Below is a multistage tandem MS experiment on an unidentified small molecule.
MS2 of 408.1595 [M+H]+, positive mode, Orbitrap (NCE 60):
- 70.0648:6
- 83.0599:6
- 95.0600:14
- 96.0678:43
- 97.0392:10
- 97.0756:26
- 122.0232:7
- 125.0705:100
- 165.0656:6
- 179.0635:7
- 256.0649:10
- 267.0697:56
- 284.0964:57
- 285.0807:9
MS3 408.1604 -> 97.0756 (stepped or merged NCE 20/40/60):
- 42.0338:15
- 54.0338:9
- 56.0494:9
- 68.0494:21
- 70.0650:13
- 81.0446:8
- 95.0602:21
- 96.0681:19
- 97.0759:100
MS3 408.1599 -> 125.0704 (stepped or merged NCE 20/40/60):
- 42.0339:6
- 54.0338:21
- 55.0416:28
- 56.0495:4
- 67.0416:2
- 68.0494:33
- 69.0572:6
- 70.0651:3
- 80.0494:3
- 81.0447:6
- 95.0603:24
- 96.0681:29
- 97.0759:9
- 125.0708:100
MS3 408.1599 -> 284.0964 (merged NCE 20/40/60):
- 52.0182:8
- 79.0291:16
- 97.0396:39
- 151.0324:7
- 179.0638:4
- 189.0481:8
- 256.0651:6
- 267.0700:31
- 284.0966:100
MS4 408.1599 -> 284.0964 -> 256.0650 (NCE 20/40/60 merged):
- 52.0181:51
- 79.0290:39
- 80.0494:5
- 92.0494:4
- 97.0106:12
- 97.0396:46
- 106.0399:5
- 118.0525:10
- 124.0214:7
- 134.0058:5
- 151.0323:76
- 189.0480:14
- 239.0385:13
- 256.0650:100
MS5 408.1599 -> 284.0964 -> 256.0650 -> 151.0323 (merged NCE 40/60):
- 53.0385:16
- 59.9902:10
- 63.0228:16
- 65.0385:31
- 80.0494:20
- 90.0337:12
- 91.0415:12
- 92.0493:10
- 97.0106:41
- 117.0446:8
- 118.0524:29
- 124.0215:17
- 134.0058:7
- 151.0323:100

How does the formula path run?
C20H22N7OS+ -(C15H13N5OS)-> C5H9N2+
C20H22N7OS+ -(C14H13N5S)-> C6H9N2O+
C20H22N7OS+ -(C6H8N2O)-> C14H14N5S+ -(C2H4)-> C12H10N5S+
Chemical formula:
C20H21N7OS
Canonical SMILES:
Cn1cc(C(CO)Nc2nc(-c3cnccn3)nc3sc4c(c23)CCCC4)cn1
